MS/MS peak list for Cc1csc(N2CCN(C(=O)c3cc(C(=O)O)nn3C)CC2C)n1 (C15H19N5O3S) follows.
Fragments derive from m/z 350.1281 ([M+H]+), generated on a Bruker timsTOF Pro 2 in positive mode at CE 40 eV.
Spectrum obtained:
153.030 (100, C6H5N2O3+), 141.048 (65, C6H9N2S+), 236.103 (27, C11H14N3O3+), 112.076 (19, C6H10NO+), 155.065 (17, C7H11N2S+), 178.062 (11, C8H8N3O2+), 332.118 (11, C15H18N5O2S+), 84.081 (11, C5H10N+), 224.086 (9, C10H14N3OS+), 81.046 (9, C4H5N2+), 151.087 (9), 115.033 (9, C4H7N2S+)
